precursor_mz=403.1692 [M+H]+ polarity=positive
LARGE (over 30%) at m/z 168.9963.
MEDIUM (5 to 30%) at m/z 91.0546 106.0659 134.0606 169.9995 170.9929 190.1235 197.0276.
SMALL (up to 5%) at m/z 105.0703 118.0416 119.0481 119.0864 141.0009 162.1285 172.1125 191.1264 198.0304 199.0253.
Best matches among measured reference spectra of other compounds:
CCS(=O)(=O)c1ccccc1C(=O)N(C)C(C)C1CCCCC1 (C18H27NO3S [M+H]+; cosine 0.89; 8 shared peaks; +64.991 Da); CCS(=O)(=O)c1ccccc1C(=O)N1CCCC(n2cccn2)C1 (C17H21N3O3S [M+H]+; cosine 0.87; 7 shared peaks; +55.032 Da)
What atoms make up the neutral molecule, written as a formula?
C21H26N2O4S
Which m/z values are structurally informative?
91.0546 = benzyl/tropylium
Number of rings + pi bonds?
10
SMILES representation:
CCC(C)NC(=O)c1ccc(CNC(=O)c2ccccc2S(=O)(=O)CC)cc1
Compound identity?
N-(butan-2-yl)-4-({[2-(ethanesulfonyl)phenyl]formamido}methyl)benzamide
Which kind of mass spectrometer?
Bruker timsTOF Pro 2
Collision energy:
40 eV
Collision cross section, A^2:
190.9
